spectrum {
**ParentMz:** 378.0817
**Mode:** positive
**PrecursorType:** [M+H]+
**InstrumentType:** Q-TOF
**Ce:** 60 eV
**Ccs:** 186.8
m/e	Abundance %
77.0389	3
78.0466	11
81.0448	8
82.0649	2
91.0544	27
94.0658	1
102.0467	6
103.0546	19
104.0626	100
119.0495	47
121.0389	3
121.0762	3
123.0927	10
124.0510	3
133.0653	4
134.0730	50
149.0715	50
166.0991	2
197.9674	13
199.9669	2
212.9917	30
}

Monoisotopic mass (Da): 377.0739. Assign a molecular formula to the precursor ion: C17H21BrN3O2+. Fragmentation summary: 212.9917 C9H10BrO+, 149.0715 C8H9N2O+, 134.0730 C7H8N3+, 123.0927 C7H11N2+, 104.0626 C8H8+, 103.0546 C8H7+, 91.0544 C7H7+, 78.0466 C6H6+. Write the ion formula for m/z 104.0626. C8H8+. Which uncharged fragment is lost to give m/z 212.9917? C8H11N3O. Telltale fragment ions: 91.0544 = benzyl/tropylium. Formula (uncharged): C17H20BrN3O2. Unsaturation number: 9. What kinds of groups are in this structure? amide; methoxy; benzene ring; pyrazole; aryl bromide. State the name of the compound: N-[1-(4-bromo-2-methoxyphenyl)ethyl]-4H,5H,6H,7H-pyrazolo[1,5-a]pyridine-3-carboxamide. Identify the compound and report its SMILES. COc1cc(Br)ccc1C(C)NC(=O)c1cnn2c1CCCC2.
